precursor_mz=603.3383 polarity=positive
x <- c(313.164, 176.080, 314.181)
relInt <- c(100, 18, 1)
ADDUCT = [2M+Na]+
FORMULA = C15H22N4O2
RDBE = 7
SMILES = Cc1noc(C)c1C(C)(C)NC(=O)c1ccn(C(C)C)n1
INSTRUMENT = Bruker timsTOF Pro 2
COLLISION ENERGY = 40 eV
CCS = 240.0
